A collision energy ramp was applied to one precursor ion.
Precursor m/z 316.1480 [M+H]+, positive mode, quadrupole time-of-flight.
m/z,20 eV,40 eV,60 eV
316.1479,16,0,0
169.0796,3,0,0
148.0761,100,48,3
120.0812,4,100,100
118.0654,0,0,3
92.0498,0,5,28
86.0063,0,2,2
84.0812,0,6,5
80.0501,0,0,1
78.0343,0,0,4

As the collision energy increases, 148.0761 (C9H10NO+) gives way to 120.0812 (C8H10N+) as the dominant ion.
Q: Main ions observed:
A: 148.0761 C9H10NO+; 120.0812 C8H10N+; 92.0498 C6H6N+
Q: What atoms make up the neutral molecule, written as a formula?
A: C17H21N3OS
Q: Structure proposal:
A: O=C(CCCc1ccccn1)N1CCCCC1c1nccs1
